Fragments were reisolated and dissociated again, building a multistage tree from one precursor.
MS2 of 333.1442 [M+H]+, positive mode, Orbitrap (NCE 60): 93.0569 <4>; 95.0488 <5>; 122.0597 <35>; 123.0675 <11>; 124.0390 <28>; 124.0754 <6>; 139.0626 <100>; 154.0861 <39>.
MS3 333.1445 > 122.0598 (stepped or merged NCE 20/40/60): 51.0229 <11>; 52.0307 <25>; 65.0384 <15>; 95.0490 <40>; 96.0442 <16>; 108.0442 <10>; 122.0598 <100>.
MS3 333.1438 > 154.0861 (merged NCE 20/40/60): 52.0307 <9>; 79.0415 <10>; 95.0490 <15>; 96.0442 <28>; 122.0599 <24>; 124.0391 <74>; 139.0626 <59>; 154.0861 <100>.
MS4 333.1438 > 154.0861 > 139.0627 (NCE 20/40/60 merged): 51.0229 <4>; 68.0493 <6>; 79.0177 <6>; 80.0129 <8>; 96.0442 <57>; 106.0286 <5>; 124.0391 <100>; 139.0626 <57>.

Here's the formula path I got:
C17H21N2O5+ -(C10H13NO4)-> C7H8NO+
C17H21N2O5+ -(C9H9NO3)-> C8H12NO2+ -(CH3)-> C7H9NO2+
Q: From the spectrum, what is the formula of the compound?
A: C17H20N2O5
Q: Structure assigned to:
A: 1,3-bis(2,4-dimethoxyphenyl)urea
Q: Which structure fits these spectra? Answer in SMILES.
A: COc1ccc(NC(=O)Nc2ccc(OC)cc2OC)c(OC)c1
